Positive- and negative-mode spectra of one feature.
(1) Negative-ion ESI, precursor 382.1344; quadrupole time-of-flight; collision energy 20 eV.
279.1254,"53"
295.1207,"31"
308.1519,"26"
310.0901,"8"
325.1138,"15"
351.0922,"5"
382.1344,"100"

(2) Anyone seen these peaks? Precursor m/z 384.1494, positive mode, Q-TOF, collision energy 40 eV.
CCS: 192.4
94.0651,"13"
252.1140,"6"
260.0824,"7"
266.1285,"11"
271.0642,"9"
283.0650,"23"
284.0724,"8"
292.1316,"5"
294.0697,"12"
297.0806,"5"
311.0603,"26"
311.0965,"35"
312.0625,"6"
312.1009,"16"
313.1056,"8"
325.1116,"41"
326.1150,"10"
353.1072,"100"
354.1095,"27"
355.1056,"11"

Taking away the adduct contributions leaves 383.1417 from 382.1344 as [M-H]-, 383.1421 from 384.1494 as [M+H]+.
- Elemental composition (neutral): C19H21N5O2S
- Dominant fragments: from the [M-H]- precursor, 351.0922 C18H15N4O2S-, 325.1138 C17H17N4OS-, 279.1254 C16H15N4O-
- Translate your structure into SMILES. CNC(=O)CSc1nc2nn(-c3ccccc3)c(=O)c-2c2n1CCCCC2
